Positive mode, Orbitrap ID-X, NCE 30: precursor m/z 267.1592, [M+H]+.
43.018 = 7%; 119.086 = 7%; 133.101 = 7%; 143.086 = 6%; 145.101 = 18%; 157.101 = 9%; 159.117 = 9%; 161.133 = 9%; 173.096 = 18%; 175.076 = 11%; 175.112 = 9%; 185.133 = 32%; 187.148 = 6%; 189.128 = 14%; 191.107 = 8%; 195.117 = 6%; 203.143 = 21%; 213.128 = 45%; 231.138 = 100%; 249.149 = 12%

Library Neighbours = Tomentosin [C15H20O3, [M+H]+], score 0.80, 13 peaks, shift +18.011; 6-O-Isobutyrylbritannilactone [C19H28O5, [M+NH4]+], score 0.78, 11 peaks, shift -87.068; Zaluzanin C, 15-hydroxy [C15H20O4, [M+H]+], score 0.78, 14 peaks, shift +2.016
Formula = C15H22O4
Neutral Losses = H4O2 (two waters) to 231.138
Class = Lipids and lipid-like molecules > Prenol lipids > Terpene lactones
Smiles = CC1=C2CC3C(CCC3(C)O)C(C)(O)CC2OC1=O
Name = Zedoalactone c
Reported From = Curcuma zedoaria, Curcuma phaeocaulis, Curcuma aeruginosa
